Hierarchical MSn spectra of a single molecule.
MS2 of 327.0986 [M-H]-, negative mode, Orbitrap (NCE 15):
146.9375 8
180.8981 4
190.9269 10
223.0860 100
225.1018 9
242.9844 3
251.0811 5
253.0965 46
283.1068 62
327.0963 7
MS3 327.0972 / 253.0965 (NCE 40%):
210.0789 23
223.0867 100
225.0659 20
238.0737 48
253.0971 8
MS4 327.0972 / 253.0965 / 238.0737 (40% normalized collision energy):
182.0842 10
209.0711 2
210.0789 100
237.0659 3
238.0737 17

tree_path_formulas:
C17H15N2O5-, minus C2H2O3 gives C15H13N2O2-, minus CH3 gives C14H10N2O2-
- Which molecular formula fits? C17H16N2O5
- Chemical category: Naphthyridines
- Compound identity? 8,9-dimethoxy-2,4-dimethyl-5-oxo-5,6-dihydrobenzo[c][2,7]naphthyridine-1-carboxylic acid
- Structure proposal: COc1cc2nc(O)c3c(C)nc(C)c(C(=O)O)c3c2cc1OC
